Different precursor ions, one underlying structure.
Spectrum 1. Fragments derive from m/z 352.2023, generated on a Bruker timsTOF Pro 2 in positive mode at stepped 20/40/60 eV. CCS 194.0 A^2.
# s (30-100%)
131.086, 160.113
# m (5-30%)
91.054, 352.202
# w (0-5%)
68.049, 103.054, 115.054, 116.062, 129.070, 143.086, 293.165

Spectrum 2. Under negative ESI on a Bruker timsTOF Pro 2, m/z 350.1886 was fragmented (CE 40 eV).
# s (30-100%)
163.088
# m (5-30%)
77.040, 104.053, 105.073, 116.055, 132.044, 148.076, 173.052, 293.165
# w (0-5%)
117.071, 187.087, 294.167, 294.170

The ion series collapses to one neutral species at 351.1950 from 352.2023 as [M+H]+, 351.1959 from 350.1886 as [M-H]-.
FORMULA	C21H25N3O2
FRAGMENTS	from the [M+H]+ precursor, 293.165 C19H21N2O+; 160.113 C11H14N+; 131.086 C10H11+; 129.070 C10H9+; 91.054 C7H7+
SMILES	O=C(CN1CCC(c2ccccc2)C1)NC(C(=O)NC)c1ccccc1
